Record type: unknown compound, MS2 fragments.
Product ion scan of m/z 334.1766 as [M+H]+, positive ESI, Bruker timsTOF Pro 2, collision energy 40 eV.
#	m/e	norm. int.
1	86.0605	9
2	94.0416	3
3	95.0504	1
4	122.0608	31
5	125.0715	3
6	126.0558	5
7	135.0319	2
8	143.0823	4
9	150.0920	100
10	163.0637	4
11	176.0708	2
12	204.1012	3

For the [M+H]+ case the neutral comes to 334.1766 - 1.0073 = 333.1693 Da.
Against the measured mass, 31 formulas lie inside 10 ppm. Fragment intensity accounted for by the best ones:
C17H23N3O4 +1.4 ppm, 97%
C11H24N7O3P +4.5 ppm, 100%
C10H20FN9O3 +6.0 ppm, 99%
C13H19N9O2 +9.5 ppm, 99%
C12H21F2N7O2 -9.5 ppm, 100%
While C17H23N3O4 and C11H24N7O3P explain an equal share of the peaks, the assignment goes to C17H23N3O4 (+1.4 ppm, RDBE 8).
Top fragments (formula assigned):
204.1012 C12H14NO2+, loss of C5H10N2O2
163.0637 C9H9NO2+, loss of C8H15N2O2
150.0920 C9H12NO+, loss of C8H12N2O3
143.0823 C6H11N2O2+, loss of C11H13NO2
126.0558 C6H8NO2+, loss of C11H16N2O2
122.0608 C7H8NO+, loss of C10H16N2O3
86.0605 C4H8NO+, loss of C13H16N2O3
The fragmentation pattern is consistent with C1(C(=O)NCCNC(C)=O)CC(=O)N(c2ccc(OCC)cc2)C1, formula C17H23N3O4.
